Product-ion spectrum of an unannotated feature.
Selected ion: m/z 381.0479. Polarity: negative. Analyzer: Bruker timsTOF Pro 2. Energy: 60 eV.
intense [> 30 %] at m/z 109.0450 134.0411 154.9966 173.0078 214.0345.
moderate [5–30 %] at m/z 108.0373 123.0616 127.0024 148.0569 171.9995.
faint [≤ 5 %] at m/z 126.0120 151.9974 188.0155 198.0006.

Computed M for [M-H]-: 381.0479 + 1.0073 = 382.0552
For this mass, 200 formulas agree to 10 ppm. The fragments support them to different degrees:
C17H16ClFN2O3S -0.6 ppm, 100%
C14H10F3N6O2P -0.8 ppm, 100%
C11H17F3O9S +1.7 ppm, 100%
C18H14N4O2S2 -1.7 ppm, 100%
Fragment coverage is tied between C17H16ClFN2O3S and C11H17F3O9S; the assignment is C17H16ClFN2O3S (-0.6 ppm, RDBE 10).
Here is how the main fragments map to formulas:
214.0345 C9H9FNO2S-, loss of C8H6ClNO
173.0078 C7H6FO2S-, loss of C10H9ClN2O
151.9974 C7H3FNS-, loss of C10H12ClNO3
127.0024 C6H4FS-, loss of C11H11ClN2O3
108.0373 C7H5F-, loss of C10H10ClN2O3S
Fragment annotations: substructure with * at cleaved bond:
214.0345 *CC(*)NS(=O)(=O)c1ccc(F)cc1C
173.0078 *S(=O)(=O)c1ccc(F)cc1C
108.0373 *c1ccc(F)cc1C
Compound: Cc1cc(F)ccc1S(=O)(=O)NC1CCN(c2ccccc2Cl)C1=O; Formula: C17H16ClFN2O3S
